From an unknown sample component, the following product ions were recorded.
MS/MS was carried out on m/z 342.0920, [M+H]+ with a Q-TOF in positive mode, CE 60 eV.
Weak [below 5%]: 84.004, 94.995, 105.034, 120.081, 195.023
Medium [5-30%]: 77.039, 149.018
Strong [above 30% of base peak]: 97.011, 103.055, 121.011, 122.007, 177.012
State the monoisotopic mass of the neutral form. 341.0834. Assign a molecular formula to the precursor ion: C17H16N3O3S+. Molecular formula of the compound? C17H15N3O3S. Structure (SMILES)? O=C(NCC(C(=O)O)c1ccccc1)c1cc(-c2cccs2)[nH]n1. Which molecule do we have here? 2-phenyl-3-{[5-(thiophen-2-yl)-1H-pyrazol-3-yl]formamido}propanoic acid.
